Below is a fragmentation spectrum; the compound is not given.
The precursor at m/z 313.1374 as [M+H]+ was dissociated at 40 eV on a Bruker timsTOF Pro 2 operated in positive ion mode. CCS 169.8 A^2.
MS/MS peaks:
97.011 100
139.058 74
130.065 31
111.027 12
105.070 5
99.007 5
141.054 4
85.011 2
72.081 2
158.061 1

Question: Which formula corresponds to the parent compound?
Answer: C18H20N2OS
Question: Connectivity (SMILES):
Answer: CC(C)C(NC(=O)Cc1c[nH]c2ccccc12)c1cccs1
